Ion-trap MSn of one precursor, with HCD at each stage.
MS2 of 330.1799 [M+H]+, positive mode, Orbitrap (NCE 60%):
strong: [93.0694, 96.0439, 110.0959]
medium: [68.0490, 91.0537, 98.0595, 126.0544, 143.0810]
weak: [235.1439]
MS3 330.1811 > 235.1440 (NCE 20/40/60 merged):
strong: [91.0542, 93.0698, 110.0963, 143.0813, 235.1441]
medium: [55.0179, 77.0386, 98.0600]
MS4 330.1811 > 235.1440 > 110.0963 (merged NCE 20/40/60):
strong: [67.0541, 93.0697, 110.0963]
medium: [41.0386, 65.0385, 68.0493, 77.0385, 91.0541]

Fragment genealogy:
C18H24N3O3+ -(C5H5NO)-> C13H19N2O2+ -(C6H7NO2)-> C7H12N+
Formula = C18H23N3O3
Smiles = O=C1CCC(C(=O)N2C3CCC2CC(Oc2ccccn2)C3)CN1
